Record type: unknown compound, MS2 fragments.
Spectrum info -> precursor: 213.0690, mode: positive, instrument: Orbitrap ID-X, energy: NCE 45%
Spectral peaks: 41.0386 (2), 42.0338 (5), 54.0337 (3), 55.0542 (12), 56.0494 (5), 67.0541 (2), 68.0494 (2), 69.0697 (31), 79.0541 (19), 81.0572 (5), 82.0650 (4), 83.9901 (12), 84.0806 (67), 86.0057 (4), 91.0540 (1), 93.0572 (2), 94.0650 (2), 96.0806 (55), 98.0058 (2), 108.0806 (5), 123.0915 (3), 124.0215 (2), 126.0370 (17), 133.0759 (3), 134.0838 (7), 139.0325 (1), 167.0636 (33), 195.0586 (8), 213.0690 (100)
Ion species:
[M+H]+
What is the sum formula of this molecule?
C9H12N2O2S
Which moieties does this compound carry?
carboxylic acid, aniline nitrogen, piperidine, thiazole
Structure, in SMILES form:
O=C(O)c1csc(N2CCCCC2)n1
